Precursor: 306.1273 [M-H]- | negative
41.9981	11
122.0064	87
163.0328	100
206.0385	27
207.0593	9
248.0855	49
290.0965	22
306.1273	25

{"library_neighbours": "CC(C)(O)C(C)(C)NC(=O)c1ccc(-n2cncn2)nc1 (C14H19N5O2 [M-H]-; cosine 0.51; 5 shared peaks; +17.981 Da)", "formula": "C15H21N3O2S", "fragments": "248.0855 C12H14N3OS-, 206.0385 C9H8N3OS-, 163.0328 C8H7N2S-", "groups": "amide; alcohol; thiazole", "smiles": "Cc1nc(-c2c[nH]c(C(=O)NC(C)(C)C(C)(C)O)c2)cs1", "instrument": "Orbitrap ID-X", "collision_energy": "45% (normalized)"}
